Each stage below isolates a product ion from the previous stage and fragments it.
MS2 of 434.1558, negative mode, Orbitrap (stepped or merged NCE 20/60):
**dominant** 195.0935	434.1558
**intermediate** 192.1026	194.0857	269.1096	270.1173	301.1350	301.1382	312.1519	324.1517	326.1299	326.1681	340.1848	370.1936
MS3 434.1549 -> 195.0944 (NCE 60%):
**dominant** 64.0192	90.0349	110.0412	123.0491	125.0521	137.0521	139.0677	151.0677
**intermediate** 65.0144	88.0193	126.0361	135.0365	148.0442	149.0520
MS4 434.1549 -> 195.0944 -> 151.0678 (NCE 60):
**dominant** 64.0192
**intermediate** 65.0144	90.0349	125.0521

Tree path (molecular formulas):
C21H25FN3O4S- -(C11H13NO3S)-> C10H12FN2O- -(C2H4O)-> C8H8FN2-
1. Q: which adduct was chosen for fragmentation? [M-H]-
2. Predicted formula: C21H26FN3O4S
3. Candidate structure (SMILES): O=C(c1ccc(S(=O)(=O)Nc2cc(F)cc(N3CCOCC3)c2)cc1)N(CC)CC
